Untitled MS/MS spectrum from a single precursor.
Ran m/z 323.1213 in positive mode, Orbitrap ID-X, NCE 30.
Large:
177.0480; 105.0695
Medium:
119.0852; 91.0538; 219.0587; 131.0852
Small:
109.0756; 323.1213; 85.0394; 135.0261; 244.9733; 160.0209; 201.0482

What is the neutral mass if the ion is [M+H]+? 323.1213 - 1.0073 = 322.1140 Da.
Of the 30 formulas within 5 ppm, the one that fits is C19H18N2OS (+0.1 ppm, RDBE 12).
Fragment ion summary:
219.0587 C11H11N2OS+, loss of C8H8
177.0480 C9H9N2S+, loss of C10H10O
119.0852 C9H11+, loss of C10H8N2OS
105.0695 C8H9+, loss of C11H10N2OS
91.0538 C7H7+, loss of C12H12N2OS; benzyl/tropylium
Substructures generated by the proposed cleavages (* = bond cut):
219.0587 *CC=NNC(=O)c1csc2ccccc12
119.0852 *CC(C)c1ccccc1
105.0695 *C(C)c1ccccc1
91.0538 *C(*)c1ccccc1
Pretty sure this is N'-(3-phenylbutylidene)-1-benzothiophene-3-carbohydrazide, C19H18N2OS, SMILES CC(CC=NNC(=O)c1csc2ccccc12)c1ccccc1.
